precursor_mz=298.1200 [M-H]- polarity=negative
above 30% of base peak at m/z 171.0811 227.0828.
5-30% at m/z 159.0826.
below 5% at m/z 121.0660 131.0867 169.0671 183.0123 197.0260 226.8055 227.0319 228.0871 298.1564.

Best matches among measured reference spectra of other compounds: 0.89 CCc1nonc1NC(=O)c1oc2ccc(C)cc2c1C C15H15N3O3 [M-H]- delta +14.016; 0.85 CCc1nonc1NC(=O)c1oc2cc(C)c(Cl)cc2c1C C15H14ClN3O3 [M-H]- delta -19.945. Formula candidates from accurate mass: C16H17N3O3 (+1.0 ppm), C11H20F3N3OS (-2.1 ppm), C11H18ClN7O (+3.8 ppm), C15H22ClNO3 (-5.2 ppm); 32 CHNOPSFCl formulas within 10 ppm. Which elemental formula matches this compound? C16H17N3O3. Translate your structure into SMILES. CCc1nonc1NC(=O)c1oc2cc(C)c(C)cc2c1C. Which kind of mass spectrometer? Bruker timsTOF Pro 2. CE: 40 eV. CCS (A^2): 177.1.
